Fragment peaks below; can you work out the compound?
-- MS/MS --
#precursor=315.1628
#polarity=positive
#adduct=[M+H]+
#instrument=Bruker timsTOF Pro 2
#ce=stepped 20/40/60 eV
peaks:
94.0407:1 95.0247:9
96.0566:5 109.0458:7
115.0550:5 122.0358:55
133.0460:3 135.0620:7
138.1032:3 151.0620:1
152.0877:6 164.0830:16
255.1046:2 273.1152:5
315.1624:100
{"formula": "C17H19FN4O", "smiles": "CC1CNc2c(C(=O)NC3CC3c3ccc(F)cc3)cnn2C1"}
